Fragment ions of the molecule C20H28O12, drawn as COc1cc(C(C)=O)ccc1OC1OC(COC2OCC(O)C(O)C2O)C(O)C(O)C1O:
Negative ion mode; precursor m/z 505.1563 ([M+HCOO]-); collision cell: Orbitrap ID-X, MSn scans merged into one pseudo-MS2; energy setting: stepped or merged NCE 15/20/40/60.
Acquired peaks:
> 30 %:
293.086	150.032 [C8H6O3-]	89.024 [C3H5O3-]	71.014 [C3H3O2-]	59.014 [C2H3O2-]
5–30 %:
165.056 [C9H9O3-]	149.046 [C5H9O5-]	131.035 [C5H7O4-]	125.024 [C6H5O3-]	122.037 [C7H6O2-]	101.024 [C4H5O3-]	85.029 [C4H5O2-]
